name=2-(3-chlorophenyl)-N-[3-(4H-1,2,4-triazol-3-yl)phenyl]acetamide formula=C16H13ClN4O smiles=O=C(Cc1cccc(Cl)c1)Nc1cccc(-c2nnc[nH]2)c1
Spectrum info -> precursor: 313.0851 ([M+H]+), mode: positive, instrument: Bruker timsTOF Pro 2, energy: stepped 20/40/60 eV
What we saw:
ProductMz	RA (%)
89.039	10
92.050	10
99.000	4
106.066	4
107.061	5
118.053	4
119.061	17
125.016	72
133.063	6
134.072	19
144.056	5
160.075	5
161.083	65
187.062	4
313.086	100
